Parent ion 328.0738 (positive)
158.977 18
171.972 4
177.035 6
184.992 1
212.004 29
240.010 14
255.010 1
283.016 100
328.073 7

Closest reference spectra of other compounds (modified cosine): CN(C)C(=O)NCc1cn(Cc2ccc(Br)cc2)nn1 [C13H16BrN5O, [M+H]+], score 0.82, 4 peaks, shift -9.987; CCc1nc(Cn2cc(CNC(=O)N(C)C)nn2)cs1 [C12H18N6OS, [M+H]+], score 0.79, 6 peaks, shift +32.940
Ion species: [M+H]+
Predicted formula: C13H15Cl2N5O
Product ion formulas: 283.016 C11H9Cl2N4O+; 240.010 C10H8Cl2N3+; 158.977 C7H5Cl2+
Which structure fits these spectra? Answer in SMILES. CN(C)C(=O)NCc1cn(Cc2c(Cl)cccc2Cl)nn1
Instrument: Bruker timsTOF Pro 2
Collision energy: 20 eV
CCS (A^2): 173.1
